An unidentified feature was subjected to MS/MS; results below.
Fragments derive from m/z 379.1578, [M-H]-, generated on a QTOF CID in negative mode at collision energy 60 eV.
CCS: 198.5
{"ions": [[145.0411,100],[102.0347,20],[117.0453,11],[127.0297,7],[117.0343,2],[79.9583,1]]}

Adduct [M-H]- -> M = 379.1578 + 1.0073 = 380.1651 Da
Mass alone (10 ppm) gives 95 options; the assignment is C21H21FN4O2, error +0.6 ppm, RDBE 13.
Working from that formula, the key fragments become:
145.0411 C8H5N2O-, loss of C13H15FN2O
127.0297 C8H3N2-, loss of C13H17FN2O2
117.0453 C7H5N2-, loss of C14H15FN2O2
102.0347 C7H4N-, loss of C14H16FN3O2
We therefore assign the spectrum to Cc1cc(F)ccc1N1CCCC(NC(=O)c2n[nH]c(=O)c3ccccc23)C1, a compound of formula C21H21FN4O2.
